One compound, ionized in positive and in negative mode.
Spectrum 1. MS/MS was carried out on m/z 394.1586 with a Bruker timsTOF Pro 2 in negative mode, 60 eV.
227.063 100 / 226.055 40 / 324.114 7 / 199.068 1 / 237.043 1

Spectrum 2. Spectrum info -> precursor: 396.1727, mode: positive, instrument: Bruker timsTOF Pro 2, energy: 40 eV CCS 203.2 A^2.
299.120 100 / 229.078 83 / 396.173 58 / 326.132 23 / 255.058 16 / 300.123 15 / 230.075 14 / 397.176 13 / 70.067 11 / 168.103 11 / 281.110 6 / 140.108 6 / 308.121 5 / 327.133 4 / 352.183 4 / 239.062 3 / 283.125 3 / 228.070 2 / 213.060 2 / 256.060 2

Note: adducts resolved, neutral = 395.1659 from 394.1586 as [M-H]-, 395.1654 from 396.1727 as [M+H]+.
Determine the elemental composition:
C22H22FN3O3
Assigned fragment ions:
from the [M-H]- precursor, 227.063 C13H8FN2O-, 226.055 C13H7FN2O-
Tentative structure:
CC(C)C(=O)N1CCCC1C(=O)Nc1ccc2nc(-c3ccc(F)cc3)oc2c1
